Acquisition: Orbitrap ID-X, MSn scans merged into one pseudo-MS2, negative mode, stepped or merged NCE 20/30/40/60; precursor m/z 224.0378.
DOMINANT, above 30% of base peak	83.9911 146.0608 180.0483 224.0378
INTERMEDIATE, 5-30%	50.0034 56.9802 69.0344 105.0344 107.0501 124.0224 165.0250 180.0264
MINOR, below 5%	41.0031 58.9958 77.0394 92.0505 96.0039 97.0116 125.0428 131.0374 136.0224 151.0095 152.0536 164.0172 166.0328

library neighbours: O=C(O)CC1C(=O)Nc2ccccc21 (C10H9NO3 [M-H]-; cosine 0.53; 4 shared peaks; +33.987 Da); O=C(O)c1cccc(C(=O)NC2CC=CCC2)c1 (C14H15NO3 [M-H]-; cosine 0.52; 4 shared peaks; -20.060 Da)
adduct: [M-H]-
neutral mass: 225.0460
formula: C10H11NO3S
precursor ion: C10H10NO3S-
fragments: 180.0483 C9H10NOS-; 69.0344 C4H5O-; 50.0034 C3N-
groups: carboxylic acid, lactam, thiophene
name: 2-{5-oxo-4H,5H,6H,7H,8H-thieno[3,2-b]azepin-4-yl}acetic acid
smiles: O=C(O)CN1C(=O)CCCc2sccc21
